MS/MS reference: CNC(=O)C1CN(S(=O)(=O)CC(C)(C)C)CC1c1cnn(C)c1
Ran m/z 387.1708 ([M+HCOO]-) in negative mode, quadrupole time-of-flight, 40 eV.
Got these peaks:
         M/Z            I
-------------------------
     79.0433            3
     94.0664           28
    121.0755           28
    121.0804            8
    150.1033            7
    178.0987          100
